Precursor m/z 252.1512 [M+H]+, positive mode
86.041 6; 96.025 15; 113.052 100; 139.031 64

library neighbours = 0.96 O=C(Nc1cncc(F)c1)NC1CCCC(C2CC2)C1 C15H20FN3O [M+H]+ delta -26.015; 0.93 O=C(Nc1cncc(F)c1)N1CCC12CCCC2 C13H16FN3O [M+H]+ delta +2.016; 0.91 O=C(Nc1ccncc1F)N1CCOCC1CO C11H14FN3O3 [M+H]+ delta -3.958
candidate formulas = C15H22ClN (-0.6 ppm), C13H18FN3O (+2.1 ppm), C12H23ClFNO (-5.2 ppm); 9 CHNOPSFCl formulas within 10 ppm
formula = C13H18FN3O
fragments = 139.031 C6H4FN2O+; 113.052 C5H6FN2+; 96.025 C5H3FN+
smiles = O=C(Nc1cncc(F)c1)NC1CCCCCC1
instrument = Bruker timsTOF Pro 2
collision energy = 40 eV
ccs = 166.9
